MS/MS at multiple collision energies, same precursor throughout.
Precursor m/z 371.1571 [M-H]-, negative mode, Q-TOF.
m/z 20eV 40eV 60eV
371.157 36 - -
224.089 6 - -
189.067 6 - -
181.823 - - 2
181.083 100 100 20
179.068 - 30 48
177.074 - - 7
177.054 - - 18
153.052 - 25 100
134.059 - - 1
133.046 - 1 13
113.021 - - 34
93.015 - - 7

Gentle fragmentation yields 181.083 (C11H11F2-) as the main ion, while stronger fragmentation makes 153.052 (C9H7F2-) the main ion.
{"formula": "C21H22F2N2O2", "smiles": "CC(=O)Nc1ccc(CNC(=O)C2(c3cc(F)cc(F)c3)CCCC2)cc1"}
